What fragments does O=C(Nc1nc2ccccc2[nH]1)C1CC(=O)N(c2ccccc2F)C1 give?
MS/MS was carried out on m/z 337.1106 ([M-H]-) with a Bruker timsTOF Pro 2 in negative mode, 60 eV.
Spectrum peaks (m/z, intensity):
110.0423 / 10
117.0459 / 8
118.0301 / 7
132.0572 / 100
142.0420 / 14
144.0567 / 3
158.0370 / 35
168.0573 / 10
CCS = 184.7
